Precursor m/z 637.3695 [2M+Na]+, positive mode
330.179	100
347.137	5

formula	C16H25N3O3
rdbe	6
instrument	Bruker timsTOF Pro 2
collision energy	40 eV
ccs	244.9
